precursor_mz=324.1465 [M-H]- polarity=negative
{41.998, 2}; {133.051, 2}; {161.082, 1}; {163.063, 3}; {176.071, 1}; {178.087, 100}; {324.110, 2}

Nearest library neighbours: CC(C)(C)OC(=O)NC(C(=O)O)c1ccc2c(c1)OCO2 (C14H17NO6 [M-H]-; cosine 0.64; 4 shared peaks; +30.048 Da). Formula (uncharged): C17H19N5O2. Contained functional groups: amide, methoxy, benzene ring, imidazole. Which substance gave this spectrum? 3-({IMIDAZO[1,2-A]PYRAZIN-3-YL}AMINO)-N-[(3-METHOXYPHENYL)METHYL]PROPANAMIDE. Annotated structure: COc1cccc(CNC(=O)CCNc2cnc3cnccn23)c1. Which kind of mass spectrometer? Orbitrap ID-X. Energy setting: 30% (normalized).
